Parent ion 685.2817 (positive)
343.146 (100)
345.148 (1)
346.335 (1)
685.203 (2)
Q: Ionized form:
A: [2M+H]+
Q: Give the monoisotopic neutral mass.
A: 342.1380
Q: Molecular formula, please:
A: C19H19FN2O3
Q: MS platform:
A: Bruker timsTOF Pro 2
Q: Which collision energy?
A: 20 eV
Q: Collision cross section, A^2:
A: 242.5
